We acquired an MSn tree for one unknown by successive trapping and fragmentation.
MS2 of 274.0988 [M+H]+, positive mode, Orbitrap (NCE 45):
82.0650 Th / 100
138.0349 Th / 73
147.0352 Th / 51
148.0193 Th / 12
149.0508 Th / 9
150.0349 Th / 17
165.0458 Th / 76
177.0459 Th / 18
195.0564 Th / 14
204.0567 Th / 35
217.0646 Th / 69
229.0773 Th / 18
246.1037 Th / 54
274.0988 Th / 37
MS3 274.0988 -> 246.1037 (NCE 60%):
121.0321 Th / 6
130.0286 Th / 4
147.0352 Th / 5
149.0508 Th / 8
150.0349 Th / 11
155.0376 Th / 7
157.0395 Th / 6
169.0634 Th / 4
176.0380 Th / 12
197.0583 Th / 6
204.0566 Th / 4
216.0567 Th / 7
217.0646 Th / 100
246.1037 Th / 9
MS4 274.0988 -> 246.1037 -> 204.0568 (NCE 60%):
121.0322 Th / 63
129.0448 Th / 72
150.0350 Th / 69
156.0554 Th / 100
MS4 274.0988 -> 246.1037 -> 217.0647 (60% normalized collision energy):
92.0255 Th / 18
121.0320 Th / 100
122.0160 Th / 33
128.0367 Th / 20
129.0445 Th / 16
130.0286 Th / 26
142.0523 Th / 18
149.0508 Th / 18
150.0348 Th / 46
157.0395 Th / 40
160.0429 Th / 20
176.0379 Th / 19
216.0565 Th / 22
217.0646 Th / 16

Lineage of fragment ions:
C14H13FN3O2+ -(CO)-> C13H13FN3O+ -(C3H6)-> C10H7FN3O+
C14H13FN3O2+ -(CO)-> C13H13FN3O+ -(C2H5)-> C11H8FN3O+
formula	C14H12FN3O2
smiles	CCCc1nc(-c2nc3cccc(F)c3c(=O)[nH]2)co1
